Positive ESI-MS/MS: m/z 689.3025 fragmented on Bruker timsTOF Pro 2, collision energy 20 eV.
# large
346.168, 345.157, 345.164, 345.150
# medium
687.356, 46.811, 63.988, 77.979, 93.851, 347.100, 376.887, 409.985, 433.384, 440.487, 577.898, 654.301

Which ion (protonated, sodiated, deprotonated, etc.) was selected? [2M+H]+. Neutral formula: C17H20N4O4. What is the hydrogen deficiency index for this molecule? 10.
